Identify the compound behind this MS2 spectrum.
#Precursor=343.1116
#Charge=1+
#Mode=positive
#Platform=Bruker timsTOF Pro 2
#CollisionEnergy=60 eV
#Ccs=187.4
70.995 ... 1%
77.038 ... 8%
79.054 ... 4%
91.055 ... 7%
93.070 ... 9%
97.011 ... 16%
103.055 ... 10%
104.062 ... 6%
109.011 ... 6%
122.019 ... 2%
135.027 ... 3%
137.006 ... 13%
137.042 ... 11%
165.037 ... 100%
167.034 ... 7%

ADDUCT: [M+H]+
FORMULA: C18H18N2O3S
NAME: N-(2-methyl-3-oxo-3,4-dihydro-2H-1,4-benzoxazin-6-yl)-4,5,6,7-tetrahydro-1-benzothiophene-2-carboxamide
SMILES: CC1Oc2ccc(NC(=O)c3cc4c(s3)CCCC4)cc2NC1=O
